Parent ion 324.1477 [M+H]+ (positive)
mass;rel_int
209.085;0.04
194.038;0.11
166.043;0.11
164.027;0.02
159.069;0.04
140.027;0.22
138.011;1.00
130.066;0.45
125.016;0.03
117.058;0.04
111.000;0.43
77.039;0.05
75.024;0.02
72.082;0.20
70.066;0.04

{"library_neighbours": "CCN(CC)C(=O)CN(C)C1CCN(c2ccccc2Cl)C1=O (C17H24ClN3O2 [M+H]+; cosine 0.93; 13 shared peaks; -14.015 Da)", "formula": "C16H22ClN3O2", "groups": "amide, lactam, tertiary amine, benzene ring, aryl chloride", "smiles": "CC(C)NC(=O)CN(C)C1CCN(c2ccccc2Cl)C1=O", "instrument": "Bruker timsTOF Pro 2", "collision_energy": "60 eV", "ccs": "176.5"}
